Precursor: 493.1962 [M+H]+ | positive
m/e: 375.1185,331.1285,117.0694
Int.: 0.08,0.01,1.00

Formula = C27H28N2O7
Fragments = 375.1185 C18H19N2O7+; 117.0694 C9H9+
Smiles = COCCOC(=O)C1=C(C)NC(C)=C(C(=O)OCC=Cc2ccccc2)C1c1cccc([N+](=O)[O-])c1
Name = cilnidipine
Instrument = Orbitrap ID-X
Collision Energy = 15% (normalized)
